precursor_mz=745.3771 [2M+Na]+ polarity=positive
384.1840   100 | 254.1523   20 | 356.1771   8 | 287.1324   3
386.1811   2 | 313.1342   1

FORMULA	C18H27N5OS
FRAGMENTS	384.1840 C18H27N5NaOS+; 254.1523 C15H21NNaO+
SMILES	CCn1nnnc1SCCC(=O)Nc1c(C(C)C)cccc1C(C)C
INSTRUMENT	Bruker timsTOF Pro 2
COLLISION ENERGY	20/40/60 eV combined
CCS	263.6
